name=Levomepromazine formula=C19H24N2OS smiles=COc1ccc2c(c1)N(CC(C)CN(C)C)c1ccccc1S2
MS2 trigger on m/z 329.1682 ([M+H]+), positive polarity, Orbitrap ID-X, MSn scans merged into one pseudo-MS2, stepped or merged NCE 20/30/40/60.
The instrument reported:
MZ;abundance;annotation
42.0338;73;C2H4N+
56.0494;56;C3H6N+
58.0650;783;C3H8N+
70.0650;27;C4H8N+
71.0728;34;C4H9N+
85.0884;21;C5H11N+
100.1119;1000;C6H14N+
166.0651;24;C12H8N+
167.0729;97;C12H9N+
181.0427;21;
186.0371;40;C11H8NS+
198.0371;29;C12H8NS+
199.0449;44;C12H9NS+
210.0913;84;C14H12NO+
227.0399;40;C13H9NOS+
229.0555;36;C13H11NOS+
242.0633;169;C14H12NOS+
284.1104;44;C17H18NOS+
329.1682;482;C19H25N2OS+
